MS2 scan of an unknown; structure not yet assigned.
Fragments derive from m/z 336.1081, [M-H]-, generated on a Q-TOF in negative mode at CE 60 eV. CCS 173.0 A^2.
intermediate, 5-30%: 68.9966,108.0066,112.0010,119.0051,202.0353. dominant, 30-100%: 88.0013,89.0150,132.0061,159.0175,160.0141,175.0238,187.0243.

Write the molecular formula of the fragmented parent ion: C15H13F3N5O-. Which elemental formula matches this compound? C15H14F3N5O. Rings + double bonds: 10. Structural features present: methoxy, benzene ring, trifluoromethyl. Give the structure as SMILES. COCc1ccccc1CNc1ccc2nnc(C(F)(F)F)n2n1.
